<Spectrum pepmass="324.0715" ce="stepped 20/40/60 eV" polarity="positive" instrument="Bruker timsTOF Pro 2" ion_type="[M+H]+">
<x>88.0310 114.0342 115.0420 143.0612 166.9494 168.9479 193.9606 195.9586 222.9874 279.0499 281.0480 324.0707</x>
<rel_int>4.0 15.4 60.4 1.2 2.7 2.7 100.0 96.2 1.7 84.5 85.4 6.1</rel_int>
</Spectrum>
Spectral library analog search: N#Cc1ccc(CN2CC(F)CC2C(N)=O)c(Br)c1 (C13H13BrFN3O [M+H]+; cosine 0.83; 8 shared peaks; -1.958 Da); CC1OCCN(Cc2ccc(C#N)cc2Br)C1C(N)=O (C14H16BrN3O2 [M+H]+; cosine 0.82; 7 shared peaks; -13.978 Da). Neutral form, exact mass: 323.0633. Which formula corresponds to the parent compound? C14H18BrN3O. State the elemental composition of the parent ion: C14H19BrN3O+. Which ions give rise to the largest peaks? 279.0499 C13H16BrN2+, 193.9606 C8H5BrN+, 115.0420 C8H5N+, 114.0342 C8H4N+. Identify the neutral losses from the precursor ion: CH3NO (formamide (or NH3 + CO)) to 279.0499. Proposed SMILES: CCC(C)C(NCc1ccc(C#N)cc1Br)C(N)=O. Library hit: 2-{[(2-bromo-4-cyanophenyl)methyl]amino}-3-methylpentanamide.
